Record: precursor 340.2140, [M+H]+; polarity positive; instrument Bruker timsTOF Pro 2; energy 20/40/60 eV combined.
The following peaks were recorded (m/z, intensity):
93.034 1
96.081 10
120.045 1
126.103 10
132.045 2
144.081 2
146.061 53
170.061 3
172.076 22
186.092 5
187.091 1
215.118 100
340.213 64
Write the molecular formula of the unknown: C19H25N5O
Top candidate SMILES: CC(C)c1nnc(CN2CCCC(c3nc4ccccc4o3)C2)n1C
Compound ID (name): 2-(1-{[4-methyl-5-(propan-2-yl)-4H-1,2,4-triazol-3-yl]methyl}piperidin-3-yl)-1,3-benzoxazole
